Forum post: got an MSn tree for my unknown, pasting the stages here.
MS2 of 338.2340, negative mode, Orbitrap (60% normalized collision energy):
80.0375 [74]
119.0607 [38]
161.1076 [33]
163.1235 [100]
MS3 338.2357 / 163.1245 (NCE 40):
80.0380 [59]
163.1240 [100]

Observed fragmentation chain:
C20H28N5-, minus C10H13N3 gives C10H15N2-
Adduct: [M-H]-
Formula: C20H29N5
Smiles: C1CCCCC1C(NCc1ccnc(N2CCCC2)c1)c1ncc[nH]1
